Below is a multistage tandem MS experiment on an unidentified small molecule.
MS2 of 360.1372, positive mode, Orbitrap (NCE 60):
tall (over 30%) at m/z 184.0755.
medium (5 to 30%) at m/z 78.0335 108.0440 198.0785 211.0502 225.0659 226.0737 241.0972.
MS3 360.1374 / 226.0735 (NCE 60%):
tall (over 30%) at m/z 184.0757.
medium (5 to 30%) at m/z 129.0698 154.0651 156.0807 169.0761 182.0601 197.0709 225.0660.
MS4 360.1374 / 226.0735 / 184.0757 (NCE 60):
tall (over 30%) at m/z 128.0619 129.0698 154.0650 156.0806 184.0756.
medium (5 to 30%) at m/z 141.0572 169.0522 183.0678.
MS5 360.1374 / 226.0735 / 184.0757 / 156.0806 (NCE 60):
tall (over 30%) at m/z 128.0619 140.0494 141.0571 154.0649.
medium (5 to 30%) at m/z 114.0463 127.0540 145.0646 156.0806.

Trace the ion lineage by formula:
C18H22N3O3S+, minus C5H12NOS gives C13H10N2O2+, minus CNO gives C12H10NO+, minus CO gives C11H10N+
{"adduct": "[M+H]+", "formula": "C18H21N3O3S", "smiles": "COc1cccnc1C(=O)Nc1cccc(CN=S2(=O)CCCC2)c1"}
